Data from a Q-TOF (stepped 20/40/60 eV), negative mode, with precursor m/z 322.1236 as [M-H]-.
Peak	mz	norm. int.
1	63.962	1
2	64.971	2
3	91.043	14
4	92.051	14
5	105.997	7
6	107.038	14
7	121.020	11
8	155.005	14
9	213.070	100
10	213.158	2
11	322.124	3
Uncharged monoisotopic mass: 323.1304
Parent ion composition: C15H20N3O3S-
Fragment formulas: 213.070 C9H13N2O2S-; 107.038 C6H5NO-; 91.043 C6H5N-
Molecular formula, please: C15H21N3O3S
IHD? 7
Moieties: aniline nitrogen; sulfonamide; benzene ring
Structure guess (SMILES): Cc1noc(C)c1CNc1ccc(S(=O)(=O)NC(C)C)cc1
